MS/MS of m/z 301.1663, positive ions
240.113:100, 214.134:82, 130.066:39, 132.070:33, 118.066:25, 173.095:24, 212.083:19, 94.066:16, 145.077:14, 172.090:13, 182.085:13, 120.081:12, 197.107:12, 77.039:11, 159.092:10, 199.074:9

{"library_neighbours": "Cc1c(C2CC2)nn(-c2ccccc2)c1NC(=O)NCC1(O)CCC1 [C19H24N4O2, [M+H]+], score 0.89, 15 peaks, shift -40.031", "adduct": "[M+H]+", "formula": "C16H20N4O2", "diagnostic_ions": "77.039 = phenyl", "groups": "alcohol, urea, benzene ring, pyrazole", "smiles": "Cc1c(C2CC2)nn(-c2ccccc2)c1NC(=O)NCCO", "instrument": "Bruker timsTOF Pro 2", "collision_energy": "40 eV", "ccs": "172.7"}
